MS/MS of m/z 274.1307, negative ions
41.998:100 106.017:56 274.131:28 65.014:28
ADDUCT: [M-H]-
FORMULA: C13H17N5O2
SMILES: O=c1[nH]c(N2CCC3(CCCOC3)C2)nc2[nH]ncc12
INSTRUMENT: Orbitrap ID-X
COLLISION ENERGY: NCE 60
